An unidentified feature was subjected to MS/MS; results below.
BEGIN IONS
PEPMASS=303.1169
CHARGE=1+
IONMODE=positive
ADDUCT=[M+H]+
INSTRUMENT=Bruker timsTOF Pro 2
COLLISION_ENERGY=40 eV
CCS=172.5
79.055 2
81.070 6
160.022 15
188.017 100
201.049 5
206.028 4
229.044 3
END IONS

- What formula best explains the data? C16H18N2O2S
- Structure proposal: C(=O)(NC1COC(C)(C)C1)c1csc(-c2ccccc2)n1
